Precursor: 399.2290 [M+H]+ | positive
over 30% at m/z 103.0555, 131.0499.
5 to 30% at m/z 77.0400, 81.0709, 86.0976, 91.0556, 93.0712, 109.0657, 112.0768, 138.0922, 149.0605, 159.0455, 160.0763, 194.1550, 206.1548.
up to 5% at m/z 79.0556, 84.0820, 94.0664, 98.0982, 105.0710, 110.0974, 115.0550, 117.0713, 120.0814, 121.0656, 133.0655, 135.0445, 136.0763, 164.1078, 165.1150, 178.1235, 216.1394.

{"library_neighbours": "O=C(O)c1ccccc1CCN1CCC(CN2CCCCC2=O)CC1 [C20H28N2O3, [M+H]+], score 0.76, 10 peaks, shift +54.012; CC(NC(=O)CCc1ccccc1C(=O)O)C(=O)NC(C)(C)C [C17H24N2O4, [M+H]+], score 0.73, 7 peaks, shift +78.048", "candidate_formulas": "C23H30N2O4 (+2.9 ppm), C18H30F4N2O3 (+6.2 ppm), C24H31FN2S (+6.3 ppm), C17H35FN2O5S (-8.4 ppm), C22H36Cl2N2 (-9.6 ppm); 65 CHNOPSFCl formulas within 10 ppm", "formula": "C23H30N2O4", "name": "2-{3-oxo-3-[1-(piperidine-1-carbonyl)-6-azaspiro[2.5]octan-6-yl]propyl}benzoic acid", "smiles": "O=C(O)c1ccccc1CCC(=O)N1CCC2(CC1)CC2C(=O)N1CCCCC1", "instrument": "Bruker timsTOF Pro 2", "collision_energy": "60 eV", "ccs": "199.1"}
